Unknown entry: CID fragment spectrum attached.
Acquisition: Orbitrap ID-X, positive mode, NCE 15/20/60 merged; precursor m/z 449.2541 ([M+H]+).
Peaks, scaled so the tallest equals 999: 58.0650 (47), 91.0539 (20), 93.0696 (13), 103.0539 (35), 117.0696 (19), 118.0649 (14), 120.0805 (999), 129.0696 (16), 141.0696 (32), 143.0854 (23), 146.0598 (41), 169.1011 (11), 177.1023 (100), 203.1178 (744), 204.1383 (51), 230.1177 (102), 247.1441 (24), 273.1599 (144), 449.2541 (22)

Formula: C26H32N4O3
Groups: urea, benzene ring, pyrrolidine
Smiles: N(C(=O)Nc1ccc(C(C)NC(=O)N2CC(c3ccccc3)C3COCCC32)cc1)C1CC1
